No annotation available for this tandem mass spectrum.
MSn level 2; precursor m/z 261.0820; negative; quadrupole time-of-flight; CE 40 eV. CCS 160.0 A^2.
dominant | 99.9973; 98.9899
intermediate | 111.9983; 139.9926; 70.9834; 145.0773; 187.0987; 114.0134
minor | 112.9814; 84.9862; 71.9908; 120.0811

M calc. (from [M-H]-): 261.0820 + 1.0073 = 262.0893 Da
Candidates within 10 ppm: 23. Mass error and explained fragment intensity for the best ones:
C12H14N4OS +1.7 ppm, 100%
C9H15FN4O2S -2.7 ppm, 100%
C10H19N2O2PS -4.6 ppm, 100%
C11H19ClN2OS -5.3 ppm, 94%
Fragment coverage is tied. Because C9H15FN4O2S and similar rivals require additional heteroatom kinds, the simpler C12H14N4OS is chosen (+1.7 ppm; RDBE 8).
With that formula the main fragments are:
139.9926 C4H2N3OS-, loss of C8H11N
114.0134 C3H4N3S-, loss of C9H9NO
111.9983 C3H2N3S-, loss of C9H11NO
99.9973 C2H2N3S-, loss of C10H11NO
70.9834 C2HNS-, loss of C10H12N3O
Substructures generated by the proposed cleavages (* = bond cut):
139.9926 *C(=O)CSc1nnc[nH]1
114.0134 *CSc1nnc[nH]1
111.9983 *CSc1nnc[nH]1
99.9973 *Sc1nnc[nH]1
These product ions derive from Cc1ccc(C)c(NC(=O)CSc2nnc[nH]2)c1, molecular formula C12H14N4OS.
